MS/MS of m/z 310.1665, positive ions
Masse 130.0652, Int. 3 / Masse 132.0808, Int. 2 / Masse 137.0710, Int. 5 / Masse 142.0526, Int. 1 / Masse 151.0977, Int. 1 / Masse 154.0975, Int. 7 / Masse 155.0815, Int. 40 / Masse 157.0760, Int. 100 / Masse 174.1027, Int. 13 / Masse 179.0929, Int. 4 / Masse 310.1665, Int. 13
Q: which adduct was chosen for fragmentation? [M+H]+
Formula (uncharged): C17H19N5O
Which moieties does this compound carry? amide, benzene ring, indole, pyrazole
What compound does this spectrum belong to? 3-isopropyl-N'-[(2-methyl-1H-indol-3-yl)methylene]-1H-pyrazole-5-carbohydrazide
Tentative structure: Cc1[nH]c2ccccc2c1C=NNC(=O)c1cc(C(C)C)[nH]n1
Instrument: Orbitrap ID-X
Collision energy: NCE 30
